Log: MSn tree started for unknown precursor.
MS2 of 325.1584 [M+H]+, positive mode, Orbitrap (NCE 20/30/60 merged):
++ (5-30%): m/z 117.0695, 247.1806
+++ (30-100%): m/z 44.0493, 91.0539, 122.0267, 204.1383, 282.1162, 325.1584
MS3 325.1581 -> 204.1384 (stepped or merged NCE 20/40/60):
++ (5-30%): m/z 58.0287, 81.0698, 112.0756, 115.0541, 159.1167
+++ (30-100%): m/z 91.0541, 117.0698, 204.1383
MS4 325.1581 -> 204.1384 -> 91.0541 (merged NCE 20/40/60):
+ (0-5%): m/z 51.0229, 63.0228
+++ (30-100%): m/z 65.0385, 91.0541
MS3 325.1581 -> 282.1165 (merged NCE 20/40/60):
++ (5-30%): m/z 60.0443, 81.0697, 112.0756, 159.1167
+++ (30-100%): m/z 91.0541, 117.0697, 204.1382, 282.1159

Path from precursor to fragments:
C16H25N2O3S+ -(C3H7NO2S)-> C13H18NO+ -(C6H11NO)-> C7H7+
C16H25N2O3S+ -(C2H5N)-> C14H20NO3S+
FORMULA	C16H24N2O3S
SMILES	CN(CC(=O)N1CCCCC(c2ccccc2)C1)S(C)(=O)=O
